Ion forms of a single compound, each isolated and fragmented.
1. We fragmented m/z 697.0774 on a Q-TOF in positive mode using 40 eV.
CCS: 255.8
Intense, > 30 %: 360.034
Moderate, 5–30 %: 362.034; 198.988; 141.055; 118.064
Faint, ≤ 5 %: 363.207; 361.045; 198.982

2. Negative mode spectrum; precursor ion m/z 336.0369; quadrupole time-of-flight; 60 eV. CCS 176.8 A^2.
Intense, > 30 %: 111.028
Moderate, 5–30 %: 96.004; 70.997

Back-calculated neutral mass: 337.0441 from 697.0774 as [2M+Na]+, 337.0442 from 336.0369 as [M-H]-.
Q: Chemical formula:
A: C15H15NO4S2
Q: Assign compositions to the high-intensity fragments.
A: from the [M-H]- precursor, 111.028 C6H7S-; 96.004 C5H4S-
Q: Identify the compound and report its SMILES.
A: Cc1cc(S(=O)(=O)N2c3ccccc3CC2C(=O)O)sc1C
